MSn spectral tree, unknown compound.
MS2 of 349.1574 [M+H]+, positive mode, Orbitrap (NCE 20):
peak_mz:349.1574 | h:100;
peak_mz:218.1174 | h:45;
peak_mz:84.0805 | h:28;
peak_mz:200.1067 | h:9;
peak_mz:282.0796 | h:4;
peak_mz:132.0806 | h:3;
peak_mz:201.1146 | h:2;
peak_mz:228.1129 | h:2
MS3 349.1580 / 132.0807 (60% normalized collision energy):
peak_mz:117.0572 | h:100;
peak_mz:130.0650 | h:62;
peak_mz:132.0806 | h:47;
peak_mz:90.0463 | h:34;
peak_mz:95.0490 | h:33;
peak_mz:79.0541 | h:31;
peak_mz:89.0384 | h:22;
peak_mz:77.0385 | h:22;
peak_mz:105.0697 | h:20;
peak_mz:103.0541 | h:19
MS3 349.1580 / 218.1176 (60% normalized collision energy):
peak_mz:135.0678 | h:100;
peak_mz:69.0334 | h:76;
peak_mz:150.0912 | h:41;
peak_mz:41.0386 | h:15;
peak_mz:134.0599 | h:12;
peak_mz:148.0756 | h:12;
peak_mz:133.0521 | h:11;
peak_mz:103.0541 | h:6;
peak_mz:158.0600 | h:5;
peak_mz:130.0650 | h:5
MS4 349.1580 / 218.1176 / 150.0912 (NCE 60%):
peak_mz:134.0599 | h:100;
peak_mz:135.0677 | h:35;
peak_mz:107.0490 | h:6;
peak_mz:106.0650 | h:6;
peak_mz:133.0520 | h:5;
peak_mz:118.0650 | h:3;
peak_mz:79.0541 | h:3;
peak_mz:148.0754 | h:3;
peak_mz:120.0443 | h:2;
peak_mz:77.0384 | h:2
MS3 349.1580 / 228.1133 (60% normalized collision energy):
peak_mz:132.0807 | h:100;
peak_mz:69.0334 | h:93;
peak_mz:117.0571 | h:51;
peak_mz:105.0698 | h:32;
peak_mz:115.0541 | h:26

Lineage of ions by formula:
C18H25N2O3S+, minus C9H15NO3S gives C9H10N+
- Composition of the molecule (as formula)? C18H24N2O3S
- Tentative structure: Cc1cc2c(cc1S(=O)(=O)N1CCCCC1)N(C(=O)C1CC1)CC2
- Which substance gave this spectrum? 1-CYCLOPROPANECARBONYL-5-METHYL-6-(PIPERIDINE-1-SULFONYL)-2,3-DIHYDRO-1H-INDOLE
